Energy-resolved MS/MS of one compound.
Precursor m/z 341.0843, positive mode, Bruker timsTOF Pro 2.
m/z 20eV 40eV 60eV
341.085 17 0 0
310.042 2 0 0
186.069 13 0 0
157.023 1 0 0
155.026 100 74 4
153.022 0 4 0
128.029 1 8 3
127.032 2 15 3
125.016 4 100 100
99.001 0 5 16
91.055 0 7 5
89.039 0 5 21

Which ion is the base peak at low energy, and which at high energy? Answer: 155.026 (C8H8ClO+) and 125.016 (C7H6Cl+), respectively.
Adduct: [M+H]+
Formula: C14H17ClN4O2S
Smiles: COc1ccc(Cl)cc1CN(C)C(=O)CSc1nc(C)n[nH]1
